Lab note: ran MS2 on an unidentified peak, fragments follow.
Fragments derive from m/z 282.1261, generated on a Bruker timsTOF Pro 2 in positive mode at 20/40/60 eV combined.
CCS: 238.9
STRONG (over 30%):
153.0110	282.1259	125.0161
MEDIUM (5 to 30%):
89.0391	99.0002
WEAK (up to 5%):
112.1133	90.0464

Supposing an [M+H]+ ion, M works out to 282.1261 - 1.0073 = 281.1188 Da.
formula_candidates=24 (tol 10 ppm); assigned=C15H20ClNO2; error=+2.0 ppm; rdbe=6
Fragment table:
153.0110 C8H6ClO+, loss of C7H15NO
125.0161 C7H6Cl+, loss of C8H15NO2; chlorobenzyl
89.0391 C7H5+, loss of C8H16ClNO2
With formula C15H20ClNO2, the structure that explains the spectrum is Cc1ccc(C(=O)N2CC(CO)CCC2C)c(Cl)c1.
